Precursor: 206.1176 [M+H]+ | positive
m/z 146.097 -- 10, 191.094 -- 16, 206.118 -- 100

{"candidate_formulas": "C12H15NO2 (+0.2 ppm), C5H15N7S (-3.1 ppm), C7H16ClN5 (+4.4 ppm)", "formula": "C12H15NO2", "groups": "carboxylic acid; aniline nitrogen; benzene ring", "smiles": "CN(C)c1ccc(C2(C(=O)O)CC2)cc1", "instrument": "Orbitrap ID-X", "collision_energy": "NCE 20%"}
